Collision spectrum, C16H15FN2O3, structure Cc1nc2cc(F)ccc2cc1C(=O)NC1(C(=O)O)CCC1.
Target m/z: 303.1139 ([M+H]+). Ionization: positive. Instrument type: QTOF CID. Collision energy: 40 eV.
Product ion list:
• 188.051 → 100 C11H7FNO+
• 160.056 → 66 C10H7FN+
• 161.063 → 33 C10H8FN+
• 229.078 → 21 C13H10FN2O+
• 133.045 → 9
• 190.067 → 8 C11H9FNO+
• 257.109 → 7 C15H14FN2O+
• 216.071 → 6 C12H9FN2O+
• 206.060 → 5
• 231.092 → 3 C13H12FN2O+
CCS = 170.9
